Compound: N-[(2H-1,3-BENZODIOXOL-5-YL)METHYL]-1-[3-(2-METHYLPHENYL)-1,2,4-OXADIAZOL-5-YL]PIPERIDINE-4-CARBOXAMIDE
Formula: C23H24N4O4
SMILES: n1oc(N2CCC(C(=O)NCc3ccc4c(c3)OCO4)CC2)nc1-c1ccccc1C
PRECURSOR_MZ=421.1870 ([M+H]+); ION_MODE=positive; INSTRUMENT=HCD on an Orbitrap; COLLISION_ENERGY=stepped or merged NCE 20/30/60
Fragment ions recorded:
{"mz": [55.0543, 56.0495, 79.0543, 84.0807, 94.0653, 112.0753, 135.0440, 163.0391, 190.0507, 289.1183, 421.1886], "I": [2, 5, 3, 26, 3, 100, 98, 4, 2, 30, 6], "ann": ["C4H7+", "C3H6N+", "C6H7+", "C5H10N+", "C6H8N+", "C6H10NO+", "C8H7O2+", "C9H7O3+", "C10H8NO3+", "", "C23H25N4O4+"]}
